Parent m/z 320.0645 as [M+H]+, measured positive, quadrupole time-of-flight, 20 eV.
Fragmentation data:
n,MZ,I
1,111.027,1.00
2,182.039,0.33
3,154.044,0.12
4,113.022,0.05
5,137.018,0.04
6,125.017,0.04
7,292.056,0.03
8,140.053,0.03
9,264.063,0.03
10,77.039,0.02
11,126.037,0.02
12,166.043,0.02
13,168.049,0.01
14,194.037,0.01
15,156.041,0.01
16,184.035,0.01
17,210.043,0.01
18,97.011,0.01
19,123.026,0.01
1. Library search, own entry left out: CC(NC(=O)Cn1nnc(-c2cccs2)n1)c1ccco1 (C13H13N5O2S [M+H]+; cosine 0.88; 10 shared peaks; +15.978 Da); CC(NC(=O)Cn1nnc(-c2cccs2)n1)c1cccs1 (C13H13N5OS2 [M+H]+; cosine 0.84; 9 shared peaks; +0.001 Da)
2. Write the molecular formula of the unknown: C13H13N5OS2
3. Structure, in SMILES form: O=C(Cn1nnc(-c2cccs2)n1)NCCc1cccs1
